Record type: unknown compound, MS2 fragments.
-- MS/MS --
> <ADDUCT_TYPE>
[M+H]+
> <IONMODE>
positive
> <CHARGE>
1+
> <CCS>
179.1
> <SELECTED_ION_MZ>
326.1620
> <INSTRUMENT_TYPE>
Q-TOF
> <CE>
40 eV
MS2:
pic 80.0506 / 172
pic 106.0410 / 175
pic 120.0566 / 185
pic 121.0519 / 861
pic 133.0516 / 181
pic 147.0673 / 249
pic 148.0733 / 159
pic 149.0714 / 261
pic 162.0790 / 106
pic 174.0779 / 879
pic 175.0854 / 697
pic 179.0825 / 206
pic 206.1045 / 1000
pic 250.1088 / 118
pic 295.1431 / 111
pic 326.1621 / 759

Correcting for [M+H]+, the parent compound comes out at 326.1620 - 1.0073 = 325.1547 Da.
Of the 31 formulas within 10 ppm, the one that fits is C17H19N5O2 (+2.6 ppm, RDBE 11).
Explained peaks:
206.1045 C9H12N5O+, loss of C8H8O
174.0779 C8H8N5+, loss of C9H12O2
147.0673 C7H7N4+, loss of C10H13NO2
133.0516 C6H5N4+, loss of C11H15NO2
121.0519 C5H5N4+, loss of C12H15NO2
Possible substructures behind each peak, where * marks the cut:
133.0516 *Cc1cc(*)n2ncnc2n1
121.0519 *c1cc(*)n2ncnc2n1
The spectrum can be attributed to 4-[5-(methoxymethyl)-[1,2,4]triazolo[1,5-a]pyrimidin-7-yl]-2-phenylmorpholine, C17H19N5O2, COCc1cc(N2CCOC(c3ccccc3)C2)n2ncnc2n1.
